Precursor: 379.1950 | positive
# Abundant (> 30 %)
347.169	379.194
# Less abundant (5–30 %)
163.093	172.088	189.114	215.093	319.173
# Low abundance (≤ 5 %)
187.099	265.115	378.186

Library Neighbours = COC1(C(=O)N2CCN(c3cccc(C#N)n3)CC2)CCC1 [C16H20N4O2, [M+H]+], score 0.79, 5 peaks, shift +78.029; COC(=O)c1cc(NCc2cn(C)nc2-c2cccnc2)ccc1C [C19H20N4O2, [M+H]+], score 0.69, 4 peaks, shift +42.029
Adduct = [M+H]+
Candidate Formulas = C21H28ClFN2O (+0.8 ppm), C19H24F2N4O2 (+2.6 ppm), C16H28ClF5N2 (+4.2 ppm), C11H28F2N6O4S (+4.3 ppm), C11H23F5N8O (-10.0 ppm); 73 CHNOPSFCl formulas within 10 ppm
Formula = C19H24F2N4O2
Neutral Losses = CH4O (methanol) to 347.169
Rdbe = 9
Smiles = C(=O)(Nc1cccc(Nc2cnn(C)c2)c1)C1(OC)CCC(C(F)F)CC1
Instrument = Bruker timsTOF Pro 2
Collision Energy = 20 eV
Ccs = 188.6
